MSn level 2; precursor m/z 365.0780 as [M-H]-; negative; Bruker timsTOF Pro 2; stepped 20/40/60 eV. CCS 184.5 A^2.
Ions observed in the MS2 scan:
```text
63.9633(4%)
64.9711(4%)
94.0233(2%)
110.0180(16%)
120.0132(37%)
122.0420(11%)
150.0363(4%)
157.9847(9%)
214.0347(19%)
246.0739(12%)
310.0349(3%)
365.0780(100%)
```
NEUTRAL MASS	366.0850
CANDIDATE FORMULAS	C17H16F2N2O3S (+0.8 ppm), C16H18ClF3O4 (+1.9 ppm), C10H22O12S (+5.7 ppm), C15H16ClFN6S (+6.3 ppm), C15H24FO3PS2 (-9.8 ppm); 150 CHNOPSFCl formulas within 10 ppm
FORMULA	C17H16F2N2O3S
SMILES	O=C(NCc1ccc(F)cc1)c1ccc(F)c(S(=O)(=O)N2CCC2)c1
